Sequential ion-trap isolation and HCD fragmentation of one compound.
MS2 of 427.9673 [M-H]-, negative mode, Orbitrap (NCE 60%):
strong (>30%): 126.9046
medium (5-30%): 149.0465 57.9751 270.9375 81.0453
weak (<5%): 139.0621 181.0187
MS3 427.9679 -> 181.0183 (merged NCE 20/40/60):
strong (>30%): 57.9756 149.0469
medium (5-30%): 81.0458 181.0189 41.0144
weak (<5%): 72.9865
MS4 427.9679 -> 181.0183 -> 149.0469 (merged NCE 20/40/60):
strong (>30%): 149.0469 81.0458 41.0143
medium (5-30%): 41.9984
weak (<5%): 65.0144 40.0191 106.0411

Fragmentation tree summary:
C13H11IN5O2S- -(C7H6INO)-> C6H5N4OS- -(S)-> C6H5N4O-
- Predicted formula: C13H12IN5O2S
- Putative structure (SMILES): [nH]1nc(C(=O)NNC(=S)NC(=O)c2ccccc2I)cc1C
- What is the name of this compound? 2-iodo-N-({2-[(3-methyl-1H-pyrazol-5-yl)carbonyl]hydrazino}carbothioyl)benzamide
